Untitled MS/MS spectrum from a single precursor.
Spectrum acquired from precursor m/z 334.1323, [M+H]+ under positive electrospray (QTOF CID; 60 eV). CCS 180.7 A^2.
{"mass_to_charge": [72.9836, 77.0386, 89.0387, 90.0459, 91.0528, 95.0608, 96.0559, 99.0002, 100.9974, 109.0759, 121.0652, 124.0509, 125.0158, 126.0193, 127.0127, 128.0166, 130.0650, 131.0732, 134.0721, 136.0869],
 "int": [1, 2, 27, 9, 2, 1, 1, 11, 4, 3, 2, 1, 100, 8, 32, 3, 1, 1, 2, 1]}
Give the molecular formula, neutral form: C17H20ClN3O2
Elucidated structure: CN(CC1(CO)CC1)c1cncc(OCc2cccc(Cl)c2)n1
